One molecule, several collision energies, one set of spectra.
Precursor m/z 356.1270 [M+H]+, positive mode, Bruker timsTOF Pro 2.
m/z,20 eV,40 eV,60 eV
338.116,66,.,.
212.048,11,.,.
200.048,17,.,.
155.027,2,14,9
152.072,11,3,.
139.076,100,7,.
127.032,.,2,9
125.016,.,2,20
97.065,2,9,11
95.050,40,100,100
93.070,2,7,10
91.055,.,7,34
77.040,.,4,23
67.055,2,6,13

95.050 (C6H7O+) becomes the base peak at high energy, while 139.076 (C8H11O2+) holds that role at low energy.
Formula	C17H22ClNO5
Smiles	c1cc(Cl)c(OCC(=O)NCC(C(=O)O)C2CCOCC2)cc1C
Name	3-[2-(2-chloro-5-methylphenoxy)acetamido]-2-(oxan-4-yl)propanoic acid
